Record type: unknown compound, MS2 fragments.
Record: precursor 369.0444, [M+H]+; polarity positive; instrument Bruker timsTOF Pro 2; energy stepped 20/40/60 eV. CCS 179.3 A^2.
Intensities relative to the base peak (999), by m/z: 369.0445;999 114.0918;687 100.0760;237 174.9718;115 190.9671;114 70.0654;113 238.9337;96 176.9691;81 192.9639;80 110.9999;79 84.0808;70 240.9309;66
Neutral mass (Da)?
368.0364
Annotation, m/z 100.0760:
C5H10NO+
Which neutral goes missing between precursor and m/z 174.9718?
C6H14N2O3S
Which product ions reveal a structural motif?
100.0760 = methylene-morpholinium
Predicted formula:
C13H18Cl2N2O4S
2D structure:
COc1cc(Cl)c(S(=O)(=O)NCCN2CCOCC2)cc1Cl
